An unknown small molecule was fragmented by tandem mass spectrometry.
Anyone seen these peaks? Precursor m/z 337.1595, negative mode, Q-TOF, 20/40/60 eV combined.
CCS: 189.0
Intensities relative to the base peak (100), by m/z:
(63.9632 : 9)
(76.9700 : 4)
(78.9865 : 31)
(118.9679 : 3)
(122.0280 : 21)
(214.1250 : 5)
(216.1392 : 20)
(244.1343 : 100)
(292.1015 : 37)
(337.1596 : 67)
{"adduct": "[M-H]-", "neutral_mass": "338.1664", "precursor_ion": "C17H25N2O3S-", "fragments": "292.1015 C15H18NO3S-; 122.0280 C3H8NO2S-; 78.9865 CH3O2S-", "neutral_losses": "C2H7N (dimethylamine or ethylamine) to 292.1015", "formula": "C17H26N2O3S", "groups": "amide; sulfonamide; benzene ring", "smiles": "CN(C)S(=O)(=O)CC(=O)NCC1CCC(c2ccccc2)CC1", "name": "2-(dimethylsulfamoyl)-N-[(4-phenylcyclohexyl)methyl]acetamide"}
